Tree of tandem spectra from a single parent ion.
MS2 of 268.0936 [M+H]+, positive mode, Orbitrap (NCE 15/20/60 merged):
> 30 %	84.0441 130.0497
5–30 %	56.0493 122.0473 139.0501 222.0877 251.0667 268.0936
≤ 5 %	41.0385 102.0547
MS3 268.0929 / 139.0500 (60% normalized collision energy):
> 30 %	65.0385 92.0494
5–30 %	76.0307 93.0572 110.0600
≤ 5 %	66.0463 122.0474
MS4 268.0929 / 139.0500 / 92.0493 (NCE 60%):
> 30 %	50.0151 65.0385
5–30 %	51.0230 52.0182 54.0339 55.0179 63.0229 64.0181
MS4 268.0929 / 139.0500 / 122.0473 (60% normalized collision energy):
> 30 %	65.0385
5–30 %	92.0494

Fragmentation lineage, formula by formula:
C11H14N3O5+, minus C5H7NO3 gives C6H7N2O2+, minus HNO2 gives C6H6N+
C11H14N3O5+, minus C5H7NO3 gives C6H7N2O2+, minus HO gives C6H6N2O+
FORMULA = C11H13N3O5
SMILES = NC(CCC(=O)Nc1ccc([N+](=O)[O-])cc1)C(=O)O
